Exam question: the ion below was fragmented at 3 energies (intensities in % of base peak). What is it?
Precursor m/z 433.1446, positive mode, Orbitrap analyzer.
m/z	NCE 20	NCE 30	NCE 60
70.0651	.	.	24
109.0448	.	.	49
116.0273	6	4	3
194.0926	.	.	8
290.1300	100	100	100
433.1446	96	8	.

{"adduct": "[M+H]+", "fragments": "290.1300 C15H17FN3O2+; 109.0448 C7H6F+; 70.0651 C4H8N+", "formula": "C19H21FN6O3S", "smiles": "O=C1NC2(CCN(CC(=O)Nc3nnc(C)s3)CC2)C(=O)N1Cc1ccc(F)cc1"}
